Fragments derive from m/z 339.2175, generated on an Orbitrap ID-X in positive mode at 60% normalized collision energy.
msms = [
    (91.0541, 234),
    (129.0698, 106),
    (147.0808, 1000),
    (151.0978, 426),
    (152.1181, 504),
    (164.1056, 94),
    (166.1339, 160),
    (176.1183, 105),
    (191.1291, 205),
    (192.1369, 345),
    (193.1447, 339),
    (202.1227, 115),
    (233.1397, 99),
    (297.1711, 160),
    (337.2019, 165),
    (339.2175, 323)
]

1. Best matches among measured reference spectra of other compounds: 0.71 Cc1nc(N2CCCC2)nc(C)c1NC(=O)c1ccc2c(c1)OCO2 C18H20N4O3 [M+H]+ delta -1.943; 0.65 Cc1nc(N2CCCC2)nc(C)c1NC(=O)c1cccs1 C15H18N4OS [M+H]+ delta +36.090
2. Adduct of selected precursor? [M+H]+
3. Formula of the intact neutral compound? C20H26N4O
4. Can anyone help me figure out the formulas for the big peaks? 193.1447 C10H17N4+; 192.1369 C10H16N4+; 152.1181 C8H14N3+; 151.0978 C7H11N4+; 147.0808 C10H11O+
5. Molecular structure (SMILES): c1(NC(=O)CCCc2ccccc2)c(C)nc(N2CCCC2)nc1C
